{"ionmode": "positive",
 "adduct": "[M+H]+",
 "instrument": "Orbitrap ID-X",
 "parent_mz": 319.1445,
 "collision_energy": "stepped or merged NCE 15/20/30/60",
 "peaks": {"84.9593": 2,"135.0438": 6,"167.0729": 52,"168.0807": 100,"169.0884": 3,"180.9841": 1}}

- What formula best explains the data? C20H18N2O2
- Structure, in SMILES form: COc1ccc(C(=O)NN(c2ccccc2)c2ccccc2)cc1
